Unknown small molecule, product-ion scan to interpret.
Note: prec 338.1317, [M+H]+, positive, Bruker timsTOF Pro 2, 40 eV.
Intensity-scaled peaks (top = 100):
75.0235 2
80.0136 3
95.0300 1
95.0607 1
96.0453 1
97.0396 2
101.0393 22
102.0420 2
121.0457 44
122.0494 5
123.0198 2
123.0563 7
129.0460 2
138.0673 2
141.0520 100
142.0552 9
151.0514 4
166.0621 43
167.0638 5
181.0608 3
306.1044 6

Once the [M+H]+ adduct is accounted for, M = 338.1317 - 1.0073 = 337.1244 Da.
Mass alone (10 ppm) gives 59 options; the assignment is C16H17F2N3O3, error +1.9 ppm, RDBE 9.
Main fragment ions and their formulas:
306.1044 C15H14F2N3O2+, loss of methanol (CH4O)
181.0608 C8H9N2O3+, loss of C8H9F2N
141.0520 C8H7F2+, loss of C8H11N3O3
Cleaved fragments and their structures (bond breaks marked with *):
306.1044 *CCn1nc(C(=O)NC(C)c2cc(F)ccc2F)ccc1=O
181.0608 *C(=O)c1ccc(=O)n(CCOC)n1
141.0520 *C(C)c1cc(F)ccc1F
Confirmed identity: N-[1-(2,5-difluorophenyl)ethyl]-1-(2-methoxyethyl)-6-oxo-1,6-dihydropyridazine-3-carboxamide, C16H17F2N3O3, COCCn1nc(C(=O)NC(C)c2cc(F)ccc2F)ccc1=O
